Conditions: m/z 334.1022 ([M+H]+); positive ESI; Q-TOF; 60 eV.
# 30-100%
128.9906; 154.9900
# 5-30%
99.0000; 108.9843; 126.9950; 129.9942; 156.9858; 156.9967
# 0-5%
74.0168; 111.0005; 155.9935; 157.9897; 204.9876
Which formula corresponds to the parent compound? C15H18ClF2NO3. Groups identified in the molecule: amide, benzene ring, aryl chloride. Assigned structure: CCC1CN(C(=O)c2cc(Cl)ccc2OC(F)F)CCCO1. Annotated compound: 4-[5-chloro-2-(difluoromethoxy)benzoyl]-2-ethyl-1,4-oxazepane.
